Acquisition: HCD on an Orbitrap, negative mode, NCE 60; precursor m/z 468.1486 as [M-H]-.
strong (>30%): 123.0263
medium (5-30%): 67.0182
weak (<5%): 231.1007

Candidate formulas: C25H27NO6S (-0.1 ppm), C20H34Cl2FN3S2 (+0.8 ppm), C26H28FNO2S2 (+2.8 ppm), C18H32NO9PS (+5.0 ppm); 139 CHNOPSFCl formulas within 5 ppm. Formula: C25H27NO6S. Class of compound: Organic acids and derivatives / Carboxylic acids and derivatives. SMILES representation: COc1ccc2c(C)c(CCC(=O)NC(CSCc3ccccc3)C(=O)O)c(=O)oc2c1C. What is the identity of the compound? EiM07-20368.
